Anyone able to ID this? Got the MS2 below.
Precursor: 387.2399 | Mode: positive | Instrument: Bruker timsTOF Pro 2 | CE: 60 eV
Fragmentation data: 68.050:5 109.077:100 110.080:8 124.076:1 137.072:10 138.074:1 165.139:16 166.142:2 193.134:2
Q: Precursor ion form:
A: [M+H]+
Q: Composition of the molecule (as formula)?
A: C21H30N4O3
Q: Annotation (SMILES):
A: COc1ccc(NC(=O)CN(C)C(=O)Cc2c(C)nn(CC(C)C)c2C)cc1
